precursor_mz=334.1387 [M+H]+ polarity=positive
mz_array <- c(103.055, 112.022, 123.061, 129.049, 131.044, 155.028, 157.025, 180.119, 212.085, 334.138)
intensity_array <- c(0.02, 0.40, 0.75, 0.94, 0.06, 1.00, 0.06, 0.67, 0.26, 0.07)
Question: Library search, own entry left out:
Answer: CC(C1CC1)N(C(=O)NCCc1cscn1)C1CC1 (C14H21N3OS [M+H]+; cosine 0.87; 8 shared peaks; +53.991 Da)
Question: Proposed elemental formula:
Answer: C17H20FN3OS
Question: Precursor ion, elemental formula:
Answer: C17H21FN3OS+
Question: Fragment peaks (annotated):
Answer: 212.085 C9H14N3OS+, 180.119 C11H15FN+, 155.028 C6H7N2OS+, 129.049 C5H9N2S+, 123.061 C8H8F+, 112.022 C5H6NS+
Question: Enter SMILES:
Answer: Cc1cnc(CNC(=O)N(C2CC2)C(C)c2ccccc2F)s1
Question: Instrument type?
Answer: Bruker timsTOF Pro 2
Question: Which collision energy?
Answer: 20 eV
Question: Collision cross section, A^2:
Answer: 175.8
